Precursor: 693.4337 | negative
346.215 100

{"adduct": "[2M-H]-", "formula": "C19H29N3O3", "fragments": "346.215 C19H28N3O3-", "rdbe": "7", "instrument": "Bruker timsTOF Pro 2", "collision_energy": "20 eV", "ccs": "271.5"}
